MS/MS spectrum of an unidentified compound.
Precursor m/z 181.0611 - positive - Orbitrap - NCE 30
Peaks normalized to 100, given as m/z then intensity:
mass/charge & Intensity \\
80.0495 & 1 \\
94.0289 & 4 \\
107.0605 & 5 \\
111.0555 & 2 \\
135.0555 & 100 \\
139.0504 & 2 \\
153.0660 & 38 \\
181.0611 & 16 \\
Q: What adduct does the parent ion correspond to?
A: [M+H]+
Q: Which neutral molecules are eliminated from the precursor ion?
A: CO (carbon monoxide) to 153.0660; CH2O2 (formic acid (or H2O + CO)) to 135.0555
Q: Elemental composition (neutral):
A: C8H8N2O3
Q: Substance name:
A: 5-acetamidopyridine-2-carboxylic acid
Q: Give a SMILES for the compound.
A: c1(C(=O)O)ccc(NC(C)=O)cn1
